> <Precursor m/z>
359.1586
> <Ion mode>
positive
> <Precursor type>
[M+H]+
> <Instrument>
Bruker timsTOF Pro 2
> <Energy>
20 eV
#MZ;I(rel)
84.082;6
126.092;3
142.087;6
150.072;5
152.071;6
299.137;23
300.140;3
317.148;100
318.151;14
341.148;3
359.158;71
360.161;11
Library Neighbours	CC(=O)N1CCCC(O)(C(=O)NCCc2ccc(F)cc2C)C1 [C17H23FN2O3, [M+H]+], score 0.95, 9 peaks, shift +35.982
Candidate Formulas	C17H21F3N2O3 (+2.5 ppm), C15H23F5N2S (+3.1 ppm), C15H26N4O2S2 (+4.5 ppm), C18H27ClO5 (-9.4 ppm); 74 CHNOPSFCl formulas within 10 ppm
Formula	C17H21F3N2O3
Fragments	317.148 C15H20F3N2O2+, 299.137 C15H18F3N2O+, 142.087 C7H12NO2+, 126.092 C7H12NO+, 84.082 C5H10N+
Diagnostic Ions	84.082 = tetrahydropyridinium (piperidine type)
Rdbe	7
Smiles	CC(=O)N1CCCC(O)(C(=O)NCCc2ccccc2C(F)(F)F)C1
